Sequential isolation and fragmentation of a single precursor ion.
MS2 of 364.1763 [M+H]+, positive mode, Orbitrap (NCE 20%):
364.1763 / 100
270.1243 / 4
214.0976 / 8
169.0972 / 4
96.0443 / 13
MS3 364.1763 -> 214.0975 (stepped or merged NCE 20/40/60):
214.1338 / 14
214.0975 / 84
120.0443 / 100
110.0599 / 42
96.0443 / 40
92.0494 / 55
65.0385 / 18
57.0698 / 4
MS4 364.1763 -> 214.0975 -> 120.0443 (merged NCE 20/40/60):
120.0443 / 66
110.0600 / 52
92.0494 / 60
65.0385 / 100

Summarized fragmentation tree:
C20H22N5O2+ -(C8H10N2O)-> C12H12N3O+ -(C5H6N2)-> C7H6NO+
{"formula": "C20H21N5O2", "smiles": "CC(C)(C)c1cc(C(=O)Nc2cccc(C(=O)Nc3ccncc3)c2)n[nH]1"}
